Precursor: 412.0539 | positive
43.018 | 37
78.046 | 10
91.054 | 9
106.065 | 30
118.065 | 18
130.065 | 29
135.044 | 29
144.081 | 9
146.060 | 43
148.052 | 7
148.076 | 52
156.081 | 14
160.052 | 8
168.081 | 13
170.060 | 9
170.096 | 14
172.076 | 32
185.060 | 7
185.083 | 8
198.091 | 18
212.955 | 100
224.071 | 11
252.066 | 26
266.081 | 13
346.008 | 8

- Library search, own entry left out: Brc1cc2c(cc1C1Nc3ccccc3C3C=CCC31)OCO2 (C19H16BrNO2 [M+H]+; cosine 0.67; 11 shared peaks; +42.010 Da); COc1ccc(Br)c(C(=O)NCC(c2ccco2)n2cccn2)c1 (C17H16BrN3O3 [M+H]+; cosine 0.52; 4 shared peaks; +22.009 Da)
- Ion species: [M+H]+
- What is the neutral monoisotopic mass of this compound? 411.0470
- Proposed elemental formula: C21H18BrNO3
- Annotated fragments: 212.955 C8H6BrO2+; 172.076 C11H10NO+; 148.076 C9H10NO+; 146.060 C9H8NO+; 135.044 C8H7O2+; 130.065 C9H8N+; 106.065 C7H8N+; 43.018 C2H3O+
- Groups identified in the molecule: ketone; aniline nitrogen; benzene ring; aryl bromide
- Give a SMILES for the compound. CC(=O)c1ccc2c(c1)C1C=CCC1C(c1cc3c(cc1Br)OCO3)N2
- Title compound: GPR30 Agonist, G-1
- Instrument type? Orbitrap ID-X
- Which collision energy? NCE 60%
